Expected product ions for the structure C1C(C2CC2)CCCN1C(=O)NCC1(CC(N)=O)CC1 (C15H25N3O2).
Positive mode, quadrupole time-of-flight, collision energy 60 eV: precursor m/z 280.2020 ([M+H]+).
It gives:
110.097:100 96.081:44 82.066:36 81.070:53 79.055:76 77.039:40 70.066:75 67.055:51
